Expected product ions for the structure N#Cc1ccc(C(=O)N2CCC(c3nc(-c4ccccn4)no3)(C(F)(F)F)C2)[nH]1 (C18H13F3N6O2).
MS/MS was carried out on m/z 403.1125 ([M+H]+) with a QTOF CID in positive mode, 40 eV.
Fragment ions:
DOMINANT [over 30%] at m/z 245.0840 265.0901.
INTERMEDIATE [5 to 30%] at m/z 119.0249 126.0354 132.0559 [C7H6N3+] 146.0416 [C6H6F2NO+] 208.0686 [C10H8F2N3+] 236.0635 [C11H8F2N3O+] 285.0963 [C12H12F3N4O+].
MINOR [up to 5%] at m/z 78.0339 [C5H4N+] 98.0402 120.0565 256.0697 [C11H9F3N3O+].
Collision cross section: 182.4
